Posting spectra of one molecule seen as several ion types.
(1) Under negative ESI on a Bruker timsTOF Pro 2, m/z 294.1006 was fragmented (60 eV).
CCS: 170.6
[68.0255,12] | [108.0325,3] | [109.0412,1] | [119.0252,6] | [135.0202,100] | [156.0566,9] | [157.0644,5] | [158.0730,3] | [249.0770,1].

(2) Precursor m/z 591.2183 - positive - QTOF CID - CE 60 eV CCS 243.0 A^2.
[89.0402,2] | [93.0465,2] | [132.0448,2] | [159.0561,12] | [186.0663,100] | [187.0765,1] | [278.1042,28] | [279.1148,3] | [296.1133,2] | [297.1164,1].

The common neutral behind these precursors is 295.1079 from 294.1006 as [M-H]-; 295.1055 from 591.2183 as [2M+H]+.
- Suggest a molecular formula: C15H13N5O2
- Give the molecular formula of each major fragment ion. from the [2M+H]+ precursor, 278.1042 C15H12N5O+; 186.0663 C10H8N3O+
- Structure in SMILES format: n1cncn1-c1ccc(C(=O)Nc2cnccc2O)cc1C
